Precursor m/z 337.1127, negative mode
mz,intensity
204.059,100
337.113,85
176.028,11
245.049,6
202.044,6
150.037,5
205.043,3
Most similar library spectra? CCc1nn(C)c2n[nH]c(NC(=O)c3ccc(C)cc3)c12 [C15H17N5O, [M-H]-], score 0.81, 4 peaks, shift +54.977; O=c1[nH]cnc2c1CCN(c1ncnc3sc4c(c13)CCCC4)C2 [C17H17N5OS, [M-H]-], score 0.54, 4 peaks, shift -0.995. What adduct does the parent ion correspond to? [M-H]-. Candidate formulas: C14H23FO6S (+0.1 ppm), C18H18N4OS (-0.5 ppm), C13H21F2N2O4P (-2.1 ppm), C14H24Cl2F4 (+2.5 ppm); 35 CHNOPSFCl formulas within 5 ppm. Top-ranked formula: C18H18N4OS. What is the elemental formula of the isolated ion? C18H17N4OS-. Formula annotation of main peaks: 245.049 C11H9N4OS-; 204.059 C10H10N3S-; 176.028 C8H6N3S-. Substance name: 2-methyl-N'-(5,6,7,8-tetrahydro[1]benzothieno[2,3-d]pyrimidin-4-yl)benzohydrazide. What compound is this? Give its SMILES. Cc1ccccc1C(=O)NNc1ncnc2sc3c(c12)CCCC3. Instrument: Orbitrap ID-X. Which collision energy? merged NCE 20/45/60.
